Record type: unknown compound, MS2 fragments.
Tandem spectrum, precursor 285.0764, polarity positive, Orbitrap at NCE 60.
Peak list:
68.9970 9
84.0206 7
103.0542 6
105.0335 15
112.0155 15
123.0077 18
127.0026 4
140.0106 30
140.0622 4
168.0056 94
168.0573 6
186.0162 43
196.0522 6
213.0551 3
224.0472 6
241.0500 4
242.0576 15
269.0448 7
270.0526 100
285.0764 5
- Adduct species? [M+H]+
- Exercise: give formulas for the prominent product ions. 270.0526 C15H10O5+; 269.0448 C15H9O5+; 242.0576 C14H10O4+
- Anyone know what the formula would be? C16H12O5
- Unsaturation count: 11
- Compound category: Phenylpropanoids and polyketides > Flavonoids > O-methylated flavonoids
- What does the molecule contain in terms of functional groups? phenol, methoxy, benzene ring
- Proposed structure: COc1cc2oc(-c3ccccc3)cc(=O)c2c(O)c1O
- State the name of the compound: Negletein
- Organism(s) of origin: Desmos cochinchinensis, Desmos dumosus, Desmos chinensis
